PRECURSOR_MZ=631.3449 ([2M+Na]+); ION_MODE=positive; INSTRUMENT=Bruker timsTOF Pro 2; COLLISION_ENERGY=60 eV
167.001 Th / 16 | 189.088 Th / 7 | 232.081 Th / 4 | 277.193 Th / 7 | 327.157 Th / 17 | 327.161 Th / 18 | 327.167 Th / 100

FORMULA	C17H24N2O3
SMILES	COc1ccccc1CCNC(=O)C1CC(=O)N(C(C)C)C1
NAME	N-[2-(2-methoxyphenyl)ethyl]-5-oxo-1-(propan-2-yl)pyrrolidine-3-carboxamide
